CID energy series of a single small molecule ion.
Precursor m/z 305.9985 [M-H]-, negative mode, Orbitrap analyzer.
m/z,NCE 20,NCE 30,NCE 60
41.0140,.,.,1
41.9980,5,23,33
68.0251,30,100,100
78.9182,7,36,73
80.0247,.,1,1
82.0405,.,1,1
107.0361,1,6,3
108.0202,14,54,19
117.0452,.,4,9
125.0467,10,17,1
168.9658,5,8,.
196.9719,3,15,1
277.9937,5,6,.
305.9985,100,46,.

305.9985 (C11H9BrN5O-) rules the low-energy spectrum, and 68.0251 (C2H2N3-) rules the high-energy one.
fragments	196.9719 C7H6BrN2-, 125.0467 C4H5N4O-, 108.0202 C4H2N3O-, 78.9182 Br-, 68.0251 C2H2N3-, 41.9980 CNO-
formula	C11H10BrN5O
smiles	O=C(Cn1cncn1)NN=Cc1cccc(Br)c1
